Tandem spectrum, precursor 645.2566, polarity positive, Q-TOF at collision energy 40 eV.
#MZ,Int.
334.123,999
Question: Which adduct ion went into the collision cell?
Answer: [2M+Na]+
Question: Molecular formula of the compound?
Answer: C16H19F2NO3
